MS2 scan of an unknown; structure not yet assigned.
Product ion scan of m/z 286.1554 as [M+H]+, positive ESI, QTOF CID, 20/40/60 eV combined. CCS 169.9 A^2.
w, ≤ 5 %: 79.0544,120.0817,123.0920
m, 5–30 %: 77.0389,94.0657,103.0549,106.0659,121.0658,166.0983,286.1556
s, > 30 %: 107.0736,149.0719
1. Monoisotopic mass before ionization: 285.1477
2. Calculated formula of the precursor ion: C16H20N3O2+
3. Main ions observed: 149.0719 C8H9N2O+; 107.0736 C7H9N+; 106.0659 C7H8N+
4. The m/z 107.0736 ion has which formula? C7H9N+
5. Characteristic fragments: 77.0389 = phenyl
6. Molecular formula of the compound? C16H19N3O2
7. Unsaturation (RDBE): 9
8. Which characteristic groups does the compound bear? alcohol, urea, benzene ring, pyridine
9. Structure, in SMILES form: Cc1ccc(CNC(=O)NC(CO)c2ccccc2)cn1
